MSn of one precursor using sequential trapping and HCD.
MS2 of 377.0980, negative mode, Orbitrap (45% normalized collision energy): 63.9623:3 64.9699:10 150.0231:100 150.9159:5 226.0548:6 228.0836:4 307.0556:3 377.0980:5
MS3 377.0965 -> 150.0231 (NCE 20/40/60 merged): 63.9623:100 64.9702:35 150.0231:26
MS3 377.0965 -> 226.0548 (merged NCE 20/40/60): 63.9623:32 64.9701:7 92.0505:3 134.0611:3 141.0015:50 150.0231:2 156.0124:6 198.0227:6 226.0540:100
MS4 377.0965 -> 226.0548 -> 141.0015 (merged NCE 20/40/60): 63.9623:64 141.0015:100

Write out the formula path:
C18H18FN2O4S- -(C14H10FNO)-> C4H8NO3S-
C18H18FN2O4S- -(C8H6FNO)-> C10H12NO3S- -(C4H7NO)-> C6H5O2S-
Q: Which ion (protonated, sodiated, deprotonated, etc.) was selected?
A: [M-H]-
Q: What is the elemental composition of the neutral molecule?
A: C18H19FN2O4S
Q: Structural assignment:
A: Cc1cc(NC(=O)c2cccc(S(=O)(=O)NC3CCOC3)c2)ccc1F
